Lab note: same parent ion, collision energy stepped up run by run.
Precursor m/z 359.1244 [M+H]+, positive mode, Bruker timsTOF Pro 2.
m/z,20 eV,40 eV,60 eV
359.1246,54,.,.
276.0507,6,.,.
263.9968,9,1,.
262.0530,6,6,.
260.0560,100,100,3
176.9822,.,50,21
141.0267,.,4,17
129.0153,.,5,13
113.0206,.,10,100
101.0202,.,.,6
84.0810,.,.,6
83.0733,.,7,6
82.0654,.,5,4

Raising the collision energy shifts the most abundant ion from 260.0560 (C11H12F2NO2S+) to 113.0206 (C6H3F2+).
1. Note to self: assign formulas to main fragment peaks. 260.0560 C11H12F2NO2S+, 176.9822 C6H3F2O2S+, 113.0206 C6H3F2+
2. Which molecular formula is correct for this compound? C16H20F2N2O3S
3. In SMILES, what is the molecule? O=C(C1CCCCN1S(=O)(=O)c1cc(F)ccc1F)N1CCCC1
